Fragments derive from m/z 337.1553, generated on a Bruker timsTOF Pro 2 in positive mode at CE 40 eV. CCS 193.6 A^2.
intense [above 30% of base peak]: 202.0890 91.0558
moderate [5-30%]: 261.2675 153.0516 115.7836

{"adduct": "[M+H]+", "formula": "C20H20N2O3", "precursor_ion": "C20H21N2O3+", "fragments": "91.0558 C7H7+", "groups": "amide; lactam; benzene ring", "name": "N-(2,3-dihydro-1-benzofuran-3-yl)-3-[(2-oxopyrrolidin-1-yl)methyl]benzamide", "smiles": "O=C(NC1COc2ccccc21)c1cccc(CN2CCCC2=O)c1"}
